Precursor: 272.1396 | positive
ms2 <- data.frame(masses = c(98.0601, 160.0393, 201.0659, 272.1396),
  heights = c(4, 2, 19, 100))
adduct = [M+H]+
formula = C15H17N3O2
fragments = 201.0659 C11H9N2O2+, 98.0601 C5H8NO+
neutral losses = C4H9N (pyrrolidine) to 201.0659
smiles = Cc1nnc(Cc2ccc(C(=O)N3CCCC3)cc2)o1
instrument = Orbitrap ID-X
collision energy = NCE 20
